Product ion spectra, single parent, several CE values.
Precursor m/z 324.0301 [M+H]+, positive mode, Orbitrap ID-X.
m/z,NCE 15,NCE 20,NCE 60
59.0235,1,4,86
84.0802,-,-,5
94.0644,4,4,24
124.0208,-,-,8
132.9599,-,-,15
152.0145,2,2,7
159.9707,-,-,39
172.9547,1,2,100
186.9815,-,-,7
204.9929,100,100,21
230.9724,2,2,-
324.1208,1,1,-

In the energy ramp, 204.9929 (C7H7Cl2N2O+) starts as the base peak and 172.9547 (C7H3Cl2O+) ends as it.
What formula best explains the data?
C14H11Cl2N3O2
2D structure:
c1cc(Cl)cc(Cl)c1C(=O)NNC(=O)Nc1ccccc1
